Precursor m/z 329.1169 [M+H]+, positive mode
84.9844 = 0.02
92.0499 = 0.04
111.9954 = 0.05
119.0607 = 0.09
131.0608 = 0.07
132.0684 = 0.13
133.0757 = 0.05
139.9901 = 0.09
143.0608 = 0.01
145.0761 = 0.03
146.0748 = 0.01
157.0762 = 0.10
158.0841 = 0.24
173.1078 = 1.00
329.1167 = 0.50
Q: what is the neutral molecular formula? C17H17ClN4O. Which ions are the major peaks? 173.1078 C11H13N2+, 158.0841 C10H10N2+, 157.0762 C10H9N2+, 139.9901 C6H3ClNO+, 132.0684 C8H8N2+. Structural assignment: CC(C)C(NC(=O)c1ccncc1Cl)c1nc2ccccc2[nH]1. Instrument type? Bruker timsTOF Pro 2. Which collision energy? stepped 20/40/60 eV. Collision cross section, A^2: 179.1.
